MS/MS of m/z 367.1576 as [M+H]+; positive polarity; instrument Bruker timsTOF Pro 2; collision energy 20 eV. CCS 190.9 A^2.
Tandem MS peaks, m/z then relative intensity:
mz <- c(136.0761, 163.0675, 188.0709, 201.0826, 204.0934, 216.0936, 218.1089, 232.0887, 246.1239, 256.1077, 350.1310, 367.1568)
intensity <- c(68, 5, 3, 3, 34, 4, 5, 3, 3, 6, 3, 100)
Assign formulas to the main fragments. 256.1077 C14H14N3O2+, 218.1089 C12H13FN3+, 204.0934 C11H11FN3+, 163.0675 C9H8FN2+, 136.0761 C8H10NO+
The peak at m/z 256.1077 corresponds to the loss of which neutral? C6H6FN
Give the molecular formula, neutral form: C20H19FN4O2
Rings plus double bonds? 13
Structure, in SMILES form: COc1ccccc1N1CCC(Nc2cnn(-c3ccccc3F)c2)C1=O
